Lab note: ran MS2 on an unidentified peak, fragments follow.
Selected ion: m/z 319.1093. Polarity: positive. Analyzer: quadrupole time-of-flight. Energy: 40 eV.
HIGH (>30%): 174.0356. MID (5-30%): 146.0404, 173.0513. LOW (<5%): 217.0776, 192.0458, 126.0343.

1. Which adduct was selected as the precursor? [M+H]+
2. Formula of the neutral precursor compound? C16H15FN2O4
3. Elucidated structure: O=C(O)CC1COCCN1C(=O)c1cc(F)cc2cccnc12
